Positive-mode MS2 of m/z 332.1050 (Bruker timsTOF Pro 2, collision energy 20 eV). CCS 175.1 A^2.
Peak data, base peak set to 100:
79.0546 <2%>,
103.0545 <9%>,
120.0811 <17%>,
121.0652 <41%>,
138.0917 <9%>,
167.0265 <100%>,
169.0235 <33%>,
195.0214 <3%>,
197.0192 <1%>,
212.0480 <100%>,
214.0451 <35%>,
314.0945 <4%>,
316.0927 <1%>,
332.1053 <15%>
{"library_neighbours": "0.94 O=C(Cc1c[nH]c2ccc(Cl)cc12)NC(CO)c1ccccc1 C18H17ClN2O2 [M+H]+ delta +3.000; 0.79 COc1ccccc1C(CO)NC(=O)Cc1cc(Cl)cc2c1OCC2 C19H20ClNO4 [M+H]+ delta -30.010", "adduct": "[M+H]+", "candidate_formulas": "C18H18ClNO3 (+0.6 ppm), C11H18ClN7OS (-1.5 ppm), C13H24ClF2NS2 (-8.9 ppm); 70 CHNOPSFCl formulas within 10 ppm", "formula": "C18H18ClNO3", "smiles": "O=C(Cc1cc(Cl)cc2c1OCC2)NC(CO)c1ccccc1"}
